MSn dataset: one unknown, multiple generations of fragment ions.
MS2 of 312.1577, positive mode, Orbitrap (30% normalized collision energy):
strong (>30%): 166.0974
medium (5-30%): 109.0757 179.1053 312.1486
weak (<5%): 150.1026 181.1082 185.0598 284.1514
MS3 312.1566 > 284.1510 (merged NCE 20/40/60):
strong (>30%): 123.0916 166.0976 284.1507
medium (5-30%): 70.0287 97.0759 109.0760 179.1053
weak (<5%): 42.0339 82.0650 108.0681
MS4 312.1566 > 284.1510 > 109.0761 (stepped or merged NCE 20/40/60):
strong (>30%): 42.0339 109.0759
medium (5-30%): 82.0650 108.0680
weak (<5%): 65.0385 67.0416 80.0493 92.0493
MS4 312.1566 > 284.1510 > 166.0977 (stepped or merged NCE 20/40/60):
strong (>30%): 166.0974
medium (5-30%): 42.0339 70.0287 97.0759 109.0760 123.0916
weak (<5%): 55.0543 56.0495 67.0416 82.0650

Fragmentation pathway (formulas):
C15H18N7O+ -(N2)-> C15H18N5O+ -(C9H9N3O)-> C6H9N2+
C15H18N7O+ -(N2)-> C15H18N5O+ -(C7H6N2)-> C8H12N3O+
adduct	[M+H]+
formula	C15H17N7O
smiles	Cc1cc(C)n(CCNC(=O)c2nnn(-c3ccccc3)n2)n1
